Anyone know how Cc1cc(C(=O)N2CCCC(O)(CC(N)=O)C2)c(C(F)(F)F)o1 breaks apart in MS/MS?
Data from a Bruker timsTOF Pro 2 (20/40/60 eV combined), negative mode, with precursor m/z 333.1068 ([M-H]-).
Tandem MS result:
- Tall (>30%): 214.052 254.064 274.070 [C12H11F3NO3-]
- Medium (5-30%): 146.025 158.061 [C10H8NO-] 186.056 [C11H8NO2-] 234.058 [C12H9FNO3-]
- Short (<5%): 194.042 [C10H6F2NO-]
Collision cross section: 168.2
